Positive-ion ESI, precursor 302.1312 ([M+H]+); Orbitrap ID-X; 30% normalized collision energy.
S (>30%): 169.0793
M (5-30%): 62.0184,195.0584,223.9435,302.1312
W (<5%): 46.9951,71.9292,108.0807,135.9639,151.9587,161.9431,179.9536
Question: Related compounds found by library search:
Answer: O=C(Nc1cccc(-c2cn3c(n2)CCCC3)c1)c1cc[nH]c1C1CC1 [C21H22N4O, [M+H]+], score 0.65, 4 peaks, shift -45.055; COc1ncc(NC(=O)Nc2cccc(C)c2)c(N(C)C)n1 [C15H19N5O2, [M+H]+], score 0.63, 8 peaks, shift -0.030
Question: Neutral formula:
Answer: C16H19N3OS
Question: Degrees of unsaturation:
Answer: 9
Question: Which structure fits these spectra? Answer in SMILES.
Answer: Cc1ccc(NC(=O)Nc2nc3c(s2)CC(C)CC3)cc1
Question: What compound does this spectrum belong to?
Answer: 1-(4-methylphenyl)-3-(6-methyl-4,5,6,7-tetrahydro-1,3-benzothiazol-2-yl)urea
